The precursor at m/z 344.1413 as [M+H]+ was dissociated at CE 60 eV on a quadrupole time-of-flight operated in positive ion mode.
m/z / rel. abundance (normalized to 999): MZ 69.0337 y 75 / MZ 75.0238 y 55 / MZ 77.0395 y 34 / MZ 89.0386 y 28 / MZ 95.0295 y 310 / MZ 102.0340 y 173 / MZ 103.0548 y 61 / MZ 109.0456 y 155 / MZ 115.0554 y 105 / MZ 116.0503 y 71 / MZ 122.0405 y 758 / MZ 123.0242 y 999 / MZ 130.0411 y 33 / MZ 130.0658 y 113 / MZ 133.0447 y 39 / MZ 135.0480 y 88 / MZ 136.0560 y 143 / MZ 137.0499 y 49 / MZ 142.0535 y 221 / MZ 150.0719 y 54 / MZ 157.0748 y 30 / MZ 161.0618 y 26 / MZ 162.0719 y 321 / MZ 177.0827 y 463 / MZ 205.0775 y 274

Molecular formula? C18H18FN3O3
Report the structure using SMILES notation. C#CCOC(C)C(=O)N1CC(C)(c2nnc(-c3ccccc3F)o2)C1
